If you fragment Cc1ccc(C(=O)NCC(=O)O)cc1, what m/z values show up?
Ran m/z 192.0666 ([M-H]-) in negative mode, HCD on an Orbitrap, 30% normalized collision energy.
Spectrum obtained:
56.0137	5	C2H2NO-
91.0548	100	C7H7-
135.0445	3
146.0606	13	C9H8NO-
148.0762	93	C9H10NO-
192.0662	18	C10H10NO3-
